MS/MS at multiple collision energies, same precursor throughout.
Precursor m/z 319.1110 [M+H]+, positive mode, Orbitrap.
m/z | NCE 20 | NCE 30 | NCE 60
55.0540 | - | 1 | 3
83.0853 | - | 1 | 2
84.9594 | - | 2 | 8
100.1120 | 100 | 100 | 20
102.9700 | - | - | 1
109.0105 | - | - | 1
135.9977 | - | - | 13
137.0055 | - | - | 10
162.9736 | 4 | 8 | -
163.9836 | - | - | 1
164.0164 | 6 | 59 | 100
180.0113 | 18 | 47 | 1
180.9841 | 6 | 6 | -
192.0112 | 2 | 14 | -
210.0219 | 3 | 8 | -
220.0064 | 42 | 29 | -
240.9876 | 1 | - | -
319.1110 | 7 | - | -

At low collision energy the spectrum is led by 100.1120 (C6H14N+); at high energy, 164.0164 (C8H6NOS+) takes over.
Which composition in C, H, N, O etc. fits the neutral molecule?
C16H18N2O3S
Structure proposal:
CC1CCCCN1C(=O)Cn1c(=O)sc2ccccc2c1=O
